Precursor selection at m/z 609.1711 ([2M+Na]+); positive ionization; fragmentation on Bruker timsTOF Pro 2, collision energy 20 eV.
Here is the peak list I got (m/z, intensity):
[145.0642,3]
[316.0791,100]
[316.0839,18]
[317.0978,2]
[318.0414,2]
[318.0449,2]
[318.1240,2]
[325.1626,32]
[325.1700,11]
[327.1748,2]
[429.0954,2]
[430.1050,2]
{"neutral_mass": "293.0899", "precursor_ion": "C28H30N2NaO12+", "fragments": "316.0791 C14H15NNaO6+; 145.0642 C10H9O+", "formula": "C14H15NO6", "rdbe": "8", "groups": "carboxylic acid, amide, benzene ring, morpholine", "smiles": "O=C(O)C1CN(C(=O)c2ccc3c(c2)OCCO3)CCO1"}
